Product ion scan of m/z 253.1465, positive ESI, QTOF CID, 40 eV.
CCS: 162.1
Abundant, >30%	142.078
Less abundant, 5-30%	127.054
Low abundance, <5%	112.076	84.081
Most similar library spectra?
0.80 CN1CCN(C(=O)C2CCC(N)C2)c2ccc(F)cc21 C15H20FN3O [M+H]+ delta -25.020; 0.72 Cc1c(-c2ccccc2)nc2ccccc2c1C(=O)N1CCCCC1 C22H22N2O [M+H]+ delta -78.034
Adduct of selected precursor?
[M+H]+
What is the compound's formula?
C12H17FN4O
Identify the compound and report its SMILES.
n1cnc(NC2CCC(=O)NC2C)c(F)c1CC
